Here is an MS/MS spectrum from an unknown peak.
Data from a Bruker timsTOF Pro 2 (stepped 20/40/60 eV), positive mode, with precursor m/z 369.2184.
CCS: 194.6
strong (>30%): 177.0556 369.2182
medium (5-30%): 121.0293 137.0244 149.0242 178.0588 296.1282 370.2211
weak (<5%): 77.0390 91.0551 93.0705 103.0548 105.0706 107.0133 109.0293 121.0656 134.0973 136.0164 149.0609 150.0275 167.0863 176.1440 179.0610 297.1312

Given [M+H]+, one obtains M = 369.2184 - 1.0073 = 368.2111 Da.
We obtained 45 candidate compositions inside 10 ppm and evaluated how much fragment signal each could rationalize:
C19H29FN2O4 0.0 ppm, 79%
C22H28N2O3 +3.1 ppm, 81%
C19H32N2O3S -6.1 ppm, 80%
Fragment-based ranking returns C22H28N2O3; error = +3.1 ppm, RDBE = 10.
MS2 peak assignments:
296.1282 C18H18NO3+, loss of C4H11N
177.0556 C10H9O3+, loss of C12H20N2
149.0242 C8H5O3+, loss of C14H24N2
137.0244 C7H5O3+, loss of C15H24N2
121.0293 C7H5O2+, loss of C15H24N2O
107.0133 C6H3O2+, loss of C16H26N2O
105.0706 C8H9+, loss of C14H20N2O3
93.0705 C7H9+, loss of C15H20N2O3
Here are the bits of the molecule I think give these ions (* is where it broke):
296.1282 *Cc1ccccc1CNC(=O)c1ccc2c(c1)OCCCO2
177.0556 *C(=O)c1ccc2c(c1)OCCCO2
105.0706 *Cc1ccccc1C*
Confirmed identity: N-[(2-{[methyl(propan-2-yl)amino]methyl}phenyl)methyl]-3,4-dihydro-2H-1,5-benzodioxepine-7-carboxamide, C22H28N2O3, CC(C)N(C)Cc1ccccc1CNC(=O)c1ccc2c(c1)OCCCO2
